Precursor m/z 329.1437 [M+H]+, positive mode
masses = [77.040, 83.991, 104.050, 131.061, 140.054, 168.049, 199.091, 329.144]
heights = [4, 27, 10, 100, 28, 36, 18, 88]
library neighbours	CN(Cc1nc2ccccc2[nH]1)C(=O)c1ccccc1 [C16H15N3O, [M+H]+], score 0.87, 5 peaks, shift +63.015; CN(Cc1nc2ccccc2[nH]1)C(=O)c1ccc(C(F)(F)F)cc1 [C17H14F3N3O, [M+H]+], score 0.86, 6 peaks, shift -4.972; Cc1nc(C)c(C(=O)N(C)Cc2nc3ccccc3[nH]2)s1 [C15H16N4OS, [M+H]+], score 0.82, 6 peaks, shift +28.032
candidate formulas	C17H20N4OS (+2.0 ppm), C19H18F2N2O (-7.0 ppm), C18H21N2O2P (+7.2 ppm); 49 CHNOPSFCl formulas within 10 ppm
formula	C17H20N4OS
fragments	199.091 C9H15N2OS+; 168.049 C8H10NOS+; 140.054 C7H10NS+; 131.061 C8H7N2+; 83.991 C3H2NS+; 77.040 C6H5+
rdbe	10
smiles	C(c1nc2ccccc2[nH]1)N(C)C(=O)c1cnc(C(C)(C)C)s1
instrument	Bruker timsTOF Pro 2
collision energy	stepped 20/40/60 eV
ccs	186.6
